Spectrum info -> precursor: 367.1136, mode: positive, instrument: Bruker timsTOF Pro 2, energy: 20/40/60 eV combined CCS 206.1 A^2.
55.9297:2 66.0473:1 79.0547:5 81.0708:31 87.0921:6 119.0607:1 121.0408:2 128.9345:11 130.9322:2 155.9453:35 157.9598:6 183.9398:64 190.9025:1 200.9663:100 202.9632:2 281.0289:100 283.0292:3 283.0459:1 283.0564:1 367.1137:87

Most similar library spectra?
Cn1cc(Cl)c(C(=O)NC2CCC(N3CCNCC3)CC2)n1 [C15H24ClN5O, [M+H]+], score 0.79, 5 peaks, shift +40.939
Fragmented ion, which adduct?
[M+H]+
Neutral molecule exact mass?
366.1055
Proposed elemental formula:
C16H23BrN4O
Best-matching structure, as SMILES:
O=C(NC1CCC(N2CCNCC2)CC1)c1ccncc1Br
